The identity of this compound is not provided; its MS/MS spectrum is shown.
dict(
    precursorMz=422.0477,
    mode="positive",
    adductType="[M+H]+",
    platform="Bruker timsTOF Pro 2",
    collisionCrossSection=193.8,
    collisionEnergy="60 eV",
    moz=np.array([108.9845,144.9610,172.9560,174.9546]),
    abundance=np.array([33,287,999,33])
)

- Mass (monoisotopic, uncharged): 421.0396
- Looking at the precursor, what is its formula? C19H15Cl2FN3O3+
- Top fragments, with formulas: 172.9560 C7H3Cl2O+; 144.9610 C6H3Cl2+; 108.9845 C6H2Cl+
- Any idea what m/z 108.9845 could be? C6H2Cl+
- Fragment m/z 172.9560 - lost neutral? C12H12FN3O2
- Empirical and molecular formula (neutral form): C19H14Cl2FN3O3
- What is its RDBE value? 13
- Functional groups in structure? amide; phenol; benzene ring; pyrrolidine; aryl fluoride; aryl chloride
- Deduced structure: O=C(c1cc(Cl)ccc1Cl)N1CCCC1c1nc(-c2ccc(O)cc2F)no1
